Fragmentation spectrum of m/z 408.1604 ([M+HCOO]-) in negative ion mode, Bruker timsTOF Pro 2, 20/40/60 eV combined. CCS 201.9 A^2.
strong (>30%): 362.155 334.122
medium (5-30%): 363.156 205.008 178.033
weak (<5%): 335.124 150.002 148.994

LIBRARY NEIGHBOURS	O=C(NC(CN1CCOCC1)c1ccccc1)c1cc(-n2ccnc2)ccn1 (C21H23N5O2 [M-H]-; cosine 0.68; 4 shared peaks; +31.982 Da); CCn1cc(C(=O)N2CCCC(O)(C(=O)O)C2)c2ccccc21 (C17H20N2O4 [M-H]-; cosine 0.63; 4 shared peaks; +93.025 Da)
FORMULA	C18H25N3O3S
FRAGMENTS	362.155 C18H24N3O3S-; 334.122 C16H20N3O3S-; 205.008 C9H5N2O2S-
NEUTRAL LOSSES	CH2O2 (formic acid from the adduct) to 362.155
SMILES	COCC1(CNC(=O)c2ccc3c(c2)NC(=O)CCS3)CCNCC1
